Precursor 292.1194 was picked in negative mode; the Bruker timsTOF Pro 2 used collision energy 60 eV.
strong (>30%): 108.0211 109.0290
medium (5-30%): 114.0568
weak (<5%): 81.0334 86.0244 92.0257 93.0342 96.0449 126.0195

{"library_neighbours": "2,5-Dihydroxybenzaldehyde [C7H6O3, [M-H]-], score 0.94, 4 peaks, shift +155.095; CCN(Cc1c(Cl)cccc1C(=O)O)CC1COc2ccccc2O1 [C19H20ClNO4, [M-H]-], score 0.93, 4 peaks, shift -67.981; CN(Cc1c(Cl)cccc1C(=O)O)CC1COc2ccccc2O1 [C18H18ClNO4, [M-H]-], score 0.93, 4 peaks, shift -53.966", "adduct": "[M-H]-", "candidate_formulas": "C15H19NO5 (+1.2 ppm), C12H20FNO6 (-2.7 ppm), C8H16F5N5O (-2.8 ppm); 22 CHNOPSFCl formulas within 10 ppm", "formula": "C15H19NO5", "fragments": "114.0568 C5H8NO2-; 109.0290 C6H5O2-; 108.0211 C6H4O2-", "smiles": "CCOc1ccccc1OCC(=O)NC1(C(=O)O)CCC1"}
